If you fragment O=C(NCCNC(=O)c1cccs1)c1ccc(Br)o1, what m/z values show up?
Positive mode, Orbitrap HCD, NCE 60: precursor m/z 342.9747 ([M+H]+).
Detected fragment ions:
medium (5-30%): [154.032 [C7H8NOS+]	172.923 [C5H2BrO2+]	214.981 [C7H8BrN2O+]	215.965 [C7H7BrNO2+]]
strong (>30%): [110.990 [C5H3OS+]]
